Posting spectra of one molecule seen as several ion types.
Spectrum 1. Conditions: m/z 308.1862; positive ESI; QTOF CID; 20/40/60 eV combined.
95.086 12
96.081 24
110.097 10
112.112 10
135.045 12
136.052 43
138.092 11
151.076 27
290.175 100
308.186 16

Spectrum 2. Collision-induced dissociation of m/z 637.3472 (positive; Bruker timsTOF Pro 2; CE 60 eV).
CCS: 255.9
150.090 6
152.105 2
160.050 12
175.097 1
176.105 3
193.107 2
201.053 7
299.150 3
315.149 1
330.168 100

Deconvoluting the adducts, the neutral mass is 307.1789 from 308.1862 as [M+H]+, 307.1790 from 637.3472 as [2M+Na]+.
Which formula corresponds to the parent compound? C17H25NO4
Which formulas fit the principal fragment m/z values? from the [2M+Na]+ precursor, 330.168 C17H25NNaO4+, 201.053 C10H10NaO3+, 160.050 C8H9NaO2+, 150.090 C7H13NNaO+
SMILES: COc1cc(C)ccc1OCC(=O)N1CCCC(C)(O)CC1
